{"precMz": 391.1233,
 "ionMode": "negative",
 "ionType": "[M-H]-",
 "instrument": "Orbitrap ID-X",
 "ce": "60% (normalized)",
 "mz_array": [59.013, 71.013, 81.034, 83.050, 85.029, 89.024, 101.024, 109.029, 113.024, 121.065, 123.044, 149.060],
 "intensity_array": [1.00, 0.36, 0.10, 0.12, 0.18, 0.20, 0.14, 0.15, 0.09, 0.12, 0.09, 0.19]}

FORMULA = C16H24O11
NAME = Shanzhiside
SMILES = O1C=C(C(=O)O)C2C(O)CC(C)(O)C2C1OC1OC(CO)C(O)C(O)C1O
